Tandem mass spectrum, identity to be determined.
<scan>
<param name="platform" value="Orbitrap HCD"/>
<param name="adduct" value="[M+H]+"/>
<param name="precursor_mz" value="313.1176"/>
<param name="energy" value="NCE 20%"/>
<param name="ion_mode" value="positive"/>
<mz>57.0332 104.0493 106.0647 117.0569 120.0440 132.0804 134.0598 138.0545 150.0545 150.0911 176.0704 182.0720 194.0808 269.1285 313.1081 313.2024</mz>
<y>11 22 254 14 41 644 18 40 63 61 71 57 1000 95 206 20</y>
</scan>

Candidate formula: C17H16N2O4
Assigned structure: O=C(Nc1ccccc1)OCC1CN(c2ccccc2)C(=O)O1
